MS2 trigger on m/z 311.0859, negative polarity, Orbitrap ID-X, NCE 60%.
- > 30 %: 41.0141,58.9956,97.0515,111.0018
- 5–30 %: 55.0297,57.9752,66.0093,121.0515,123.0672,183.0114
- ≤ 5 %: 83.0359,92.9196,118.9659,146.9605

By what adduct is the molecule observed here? [M-H]-. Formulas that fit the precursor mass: C10H16N8S2 (-2.4 ppm), C13H19ClF2O4 (-2.6 ppm), C8H16F4N2O6 (-4.1 ppm), C10H13FN8OS (+4.7 ppm); 28 CHNOPSFCl formulas within 5 ppm. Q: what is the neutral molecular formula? C10H16N8S2. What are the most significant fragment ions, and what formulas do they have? 111.0018 C4H3N2S-; 97.0515 C3H5N4-; 58.9956 C2H3S-; 55.0297 C2H3N2-; 41.0141 CHN2-. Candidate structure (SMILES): CN=C(NC#N)NCCSCc1csc(N=C(N)N)n1. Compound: Tiotidine.
